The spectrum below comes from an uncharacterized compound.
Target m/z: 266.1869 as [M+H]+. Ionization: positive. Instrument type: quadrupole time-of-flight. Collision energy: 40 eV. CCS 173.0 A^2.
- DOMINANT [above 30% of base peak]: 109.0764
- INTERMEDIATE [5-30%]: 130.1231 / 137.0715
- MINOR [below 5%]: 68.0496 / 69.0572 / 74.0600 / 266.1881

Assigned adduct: [M+H]+. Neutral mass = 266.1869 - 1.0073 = 265.1796 Da.
Entry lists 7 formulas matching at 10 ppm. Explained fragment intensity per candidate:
C14H23N3O2 +2.2 ppm, 100%
C12H28NO3P -4.0 ppm, 97%
C13H28ClNO2 -4.7 ppm, 13%
C9H24ClN7 +5.5 ppm, 14%
Taking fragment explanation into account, C14H23N3O2 ranks highest (+2.2 ppm; RDBE 5).
Can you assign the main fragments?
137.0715 C7H9N2O+, loss of C7H15NO
130.1231 C7H16NO+, loss of C7H8N2O
109.0764 C6H9N2+, loss of C8H15NO2
74.0600 C3H8NO+, loss of C11H16N2O
68.0496 C4H6N+, loss of C10H18N2O2
Substructure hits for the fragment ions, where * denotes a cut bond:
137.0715 *C(=O)Cc1c(C)n[nH]c1C
130.1231 *N1CCOC(C(C)C)C1
109.0764 *Cc1c(C)n[nH]c1C
Structure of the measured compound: 2-(3,5-dimethyl-1H-pyrazol-4-yl)-1-[2-(propan-2-yl)morpholin-4-yl]ethan-1-one, C14H23N3O2, Cc1n[nH]c(C)c1CC(=O)N1CCOC(C(C)C)C1.
